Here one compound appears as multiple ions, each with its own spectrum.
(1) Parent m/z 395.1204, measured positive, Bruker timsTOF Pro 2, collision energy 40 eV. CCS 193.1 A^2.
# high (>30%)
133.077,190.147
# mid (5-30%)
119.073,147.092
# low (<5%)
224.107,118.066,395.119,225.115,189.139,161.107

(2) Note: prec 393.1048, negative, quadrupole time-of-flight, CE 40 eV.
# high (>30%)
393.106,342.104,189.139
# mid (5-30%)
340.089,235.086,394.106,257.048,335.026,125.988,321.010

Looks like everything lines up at 394.1131 from 395.1204 as [M+H]+; 394.1121 from 393.1048 as [M-H]- neutral.
Formula: C19H23ClN2O3S
Fragments: from the [M-H]- precursor, 342.104 C18H18N2O3S-, 335.026 C15H12ClN2O3S-, 321.010 C14H10ClN2O3S-, 189.139 C12H17N2-, 125.988 C6H3ClO-
Smiles: CCCCN1Cc2cccc(NS(=O)(=O)c3cc(OC)ccc3Cl)c2C1
